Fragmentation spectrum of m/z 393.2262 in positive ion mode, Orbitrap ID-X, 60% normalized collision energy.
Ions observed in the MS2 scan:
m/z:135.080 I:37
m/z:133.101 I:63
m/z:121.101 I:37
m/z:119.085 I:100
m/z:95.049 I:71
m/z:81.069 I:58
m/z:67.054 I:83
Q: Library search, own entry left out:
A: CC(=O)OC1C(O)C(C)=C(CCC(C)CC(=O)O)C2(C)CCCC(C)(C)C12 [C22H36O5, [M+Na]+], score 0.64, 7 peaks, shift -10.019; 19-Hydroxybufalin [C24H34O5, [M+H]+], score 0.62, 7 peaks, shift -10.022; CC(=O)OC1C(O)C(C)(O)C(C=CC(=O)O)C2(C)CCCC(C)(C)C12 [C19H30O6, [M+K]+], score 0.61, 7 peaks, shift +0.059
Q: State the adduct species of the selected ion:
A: [M+H-H2O]+
Q: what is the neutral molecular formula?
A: C22H34O7
Q: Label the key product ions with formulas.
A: 119.085 C9H11+, 95.049 C6H7O+, 67.054 C5H7+
Q: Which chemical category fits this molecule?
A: Lipids and lipid-like molecules > Prenol lipids
Q: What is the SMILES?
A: C=CC1(C)CC(=O)C2(O)C(C)(O1)C(O)C(OC(C)=O)C1C(C)(C)CCC(O)C12C
Q: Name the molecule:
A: Isoforskolin
